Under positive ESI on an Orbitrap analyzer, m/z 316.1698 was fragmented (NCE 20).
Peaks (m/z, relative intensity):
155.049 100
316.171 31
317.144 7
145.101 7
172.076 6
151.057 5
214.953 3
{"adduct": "[M+H-H2O]+", "neutral_mass": "333.1729", "formula": "C22H23NO2", "precursor_ion": "C22H22NO+", "fragments": "172.076 C11H10NO+; 155.049 C11H7O+; 145.101 C11H13+", "rdbe": "12", "smiles": "CC(O)(CCc1ccccc1)CNC(=O)c1cccc2ccccc12"}
